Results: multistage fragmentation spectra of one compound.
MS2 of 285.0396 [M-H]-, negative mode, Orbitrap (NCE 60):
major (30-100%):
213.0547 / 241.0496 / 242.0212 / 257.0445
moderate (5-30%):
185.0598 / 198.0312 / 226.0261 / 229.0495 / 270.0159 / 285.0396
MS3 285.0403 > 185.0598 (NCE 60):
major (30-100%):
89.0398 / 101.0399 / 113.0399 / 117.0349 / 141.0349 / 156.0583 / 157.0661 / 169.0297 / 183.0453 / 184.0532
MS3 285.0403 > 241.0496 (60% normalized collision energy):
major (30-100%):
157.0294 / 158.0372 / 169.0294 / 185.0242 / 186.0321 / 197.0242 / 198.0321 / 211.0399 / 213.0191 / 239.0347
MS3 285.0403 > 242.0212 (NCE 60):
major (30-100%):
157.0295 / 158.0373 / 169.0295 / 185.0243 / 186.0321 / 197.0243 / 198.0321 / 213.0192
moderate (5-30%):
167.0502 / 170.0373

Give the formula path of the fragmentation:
C15H9O6- -(CO2)-> C14H9O4-
C15H9O6- -(C2H3O)-> C13H6O5-
Question: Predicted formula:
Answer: C15H10O6
Question: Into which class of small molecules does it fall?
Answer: Benzenoids / Anthracenes
Question: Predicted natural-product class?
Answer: Polyketides / Polycyclic aromatic polyketides / Anthraquinones and anthrones
Question: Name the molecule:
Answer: 3-hydroxymorindone
Question: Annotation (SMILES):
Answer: Cc1c(O)cc2c(c1O)C(=O)c1ccc(O)c(O)c1C2=O
